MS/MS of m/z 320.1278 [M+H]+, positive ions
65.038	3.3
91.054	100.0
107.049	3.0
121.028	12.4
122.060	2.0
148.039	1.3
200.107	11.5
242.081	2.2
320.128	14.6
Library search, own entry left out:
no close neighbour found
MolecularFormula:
C20H17NO3
Name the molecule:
2-(benzyloxy)-N-(4-hydroxyphenyl)benzamide
Report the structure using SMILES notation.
O=C(Nc1ccc(O)cc1)c1ccccc1OCc1ccccc1
Instrument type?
Orbitrap ID-X
Energy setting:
stepped or merged NCE 20/30/60
